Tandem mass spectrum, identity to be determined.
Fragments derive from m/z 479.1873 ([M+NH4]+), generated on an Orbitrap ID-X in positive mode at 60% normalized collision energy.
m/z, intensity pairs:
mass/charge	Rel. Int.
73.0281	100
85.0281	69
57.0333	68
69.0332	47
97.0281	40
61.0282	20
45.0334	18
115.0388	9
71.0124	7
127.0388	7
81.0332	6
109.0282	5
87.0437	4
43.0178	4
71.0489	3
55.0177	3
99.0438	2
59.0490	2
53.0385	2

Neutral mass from [M+NH4]+: 479.1873 - 18.0338 = 461.1535 Da.
At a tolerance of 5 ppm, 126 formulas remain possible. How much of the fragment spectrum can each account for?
C15H23F4N5O7 +0.2 ppm, 100%
C19H27NO12 +0.3 ppm, 100%
C14H24N9O7P -0.3 ppm, 100%
C15H24ClN9O6 -0.7 ppm, 100%
C20H31NO7S2 -1.6 ppm, 100%
Equal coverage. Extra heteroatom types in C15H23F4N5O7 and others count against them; C19H27NO12 stands (+0.3 ppm, RDBE 7).
Fragments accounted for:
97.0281 C5H5O2+, loss of C14H26N2O10
85.0281 C4H5O2+, loss of C15H26N2O10
73.0281 C3H5O2+, loss of C16H26N2O10
69.0332 C4H5O+, loss of C15H26N2O11
57.0333 C3H5O+, loss of C16H26N2O11
Pieces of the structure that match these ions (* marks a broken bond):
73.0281 *CC(O)C(*)O
Answer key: Thalictricoside (C19H27NO12); SMILES O=[N+]([O-])CCc1ccc(OC2OC(COC3OCC(O)C(O)C3O)C(O)C(O)C2O)cc1
How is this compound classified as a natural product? Shikimates and Phenylpropanoids; Phenylethanoids (C6-C2); Phenylethanoids
